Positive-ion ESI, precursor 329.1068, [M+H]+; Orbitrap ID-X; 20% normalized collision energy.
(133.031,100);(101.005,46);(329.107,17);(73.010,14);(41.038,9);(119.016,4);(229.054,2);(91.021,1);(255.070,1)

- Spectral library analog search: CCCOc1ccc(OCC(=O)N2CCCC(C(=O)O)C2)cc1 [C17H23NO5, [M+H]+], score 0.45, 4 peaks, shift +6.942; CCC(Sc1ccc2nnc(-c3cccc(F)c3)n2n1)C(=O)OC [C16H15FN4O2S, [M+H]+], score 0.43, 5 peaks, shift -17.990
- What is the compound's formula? C16H16N4O2S
- Substructures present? ester, methoxy, thioether, benzene ring
- Can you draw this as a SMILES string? COC(=O)CC(C)Sc1ccc2nnc(-c3ccccc3)n2n1
